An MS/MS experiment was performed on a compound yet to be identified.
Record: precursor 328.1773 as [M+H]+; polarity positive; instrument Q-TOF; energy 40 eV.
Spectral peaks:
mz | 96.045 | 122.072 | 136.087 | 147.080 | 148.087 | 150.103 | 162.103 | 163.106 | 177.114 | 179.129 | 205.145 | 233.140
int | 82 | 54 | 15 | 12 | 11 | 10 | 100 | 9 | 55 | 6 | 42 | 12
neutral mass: 327.1695
precursor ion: C17H22N5O2+
fragments: 233.140 C12H17N4O+; 205.145 C11H17N4+; 177.114 C9H13N4+; 162.103 C9H12N3+; 148.087 C8H10N3+; 136.087 C7H10N3+; 122.072 C6H8N3+; 96.045 C5H6NO+
formula: C17H21N5O2
rdbe: 10
groups: amide, aniline nitrogen, pyridine, piperidine, pyrimidine
smiles: CC(Oc1cccnc1)C(=O)N1CCCC(c2ccnc(N)n2)C1
